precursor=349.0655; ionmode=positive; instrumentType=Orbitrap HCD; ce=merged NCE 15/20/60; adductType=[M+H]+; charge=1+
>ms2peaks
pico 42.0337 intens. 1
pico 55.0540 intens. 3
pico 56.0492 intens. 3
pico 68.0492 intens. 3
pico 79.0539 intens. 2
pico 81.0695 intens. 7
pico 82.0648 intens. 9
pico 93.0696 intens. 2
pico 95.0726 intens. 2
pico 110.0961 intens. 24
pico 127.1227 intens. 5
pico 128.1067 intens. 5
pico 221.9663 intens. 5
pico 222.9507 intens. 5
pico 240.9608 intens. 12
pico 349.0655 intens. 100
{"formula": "C15H17BrN4O", "fragments": "222.9507 C8H4BrN2O+; 221.9663 C8H5BrN3+; 127.1227 C7H15N2+; 110.0961 C7H12N+; 82.0648 C5H8N+; 81.0695 C6H9+; 68.0492 C4H6N+; 56.0492 C3H6N+", "class": "Benzoic acids and derivatives", "smiles": "O=C(NC1CN2CCC1CC2)c1cc(Br)cc2[nH]cnc12"}
